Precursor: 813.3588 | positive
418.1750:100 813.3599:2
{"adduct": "[2M+Na]+", "formula": "C22H25N3O4", "instrument": "Bruker timsTOF Pro 2", "collision_energy": "stepped 20/40/60 eV", "ccs": "274.7"}
